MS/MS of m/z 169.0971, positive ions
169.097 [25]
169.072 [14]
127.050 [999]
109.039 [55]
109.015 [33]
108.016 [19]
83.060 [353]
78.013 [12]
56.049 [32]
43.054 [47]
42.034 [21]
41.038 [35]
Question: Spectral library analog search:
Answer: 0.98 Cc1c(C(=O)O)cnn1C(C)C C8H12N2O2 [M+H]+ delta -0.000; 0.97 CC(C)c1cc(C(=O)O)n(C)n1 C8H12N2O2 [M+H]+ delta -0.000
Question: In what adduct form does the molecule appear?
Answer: [M+H]+
Question: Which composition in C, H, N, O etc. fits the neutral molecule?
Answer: C8H12N2O2
Question: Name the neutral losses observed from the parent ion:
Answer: C3H6 (propene) to 127.050
Question: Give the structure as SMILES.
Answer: Cc1nn(C(C)C)cc1C(=O)O
Question: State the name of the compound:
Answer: 1-Isopropyl-3-methyl-1H-pyrazole-4-carboxylic acid
Question: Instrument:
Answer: Orbitrap ID-X
Question: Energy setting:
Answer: 30% (normalized)
